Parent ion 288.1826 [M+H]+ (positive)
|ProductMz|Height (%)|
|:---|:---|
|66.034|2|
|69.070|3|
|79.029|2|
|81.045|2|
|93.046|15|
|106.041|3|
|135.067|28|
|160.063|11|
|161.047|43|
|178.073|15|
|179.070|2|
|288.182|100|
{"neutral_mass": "287.1746", "formula": "C15H21N5O", "smiles": "Cc1ccnc2nc(C(=O)NCCCC3CCCC3)nn12", "name": "N-(3-cyclopentylpropyl)-7-methyl-[1,2,4]triazolo[1,5-a]pyrimidine-2-carboxamide", "instrument": "Bruker timsTOF Pro 2", "collision_energy": "stepped 20/40/60 eV", "ccs": "178.3"}
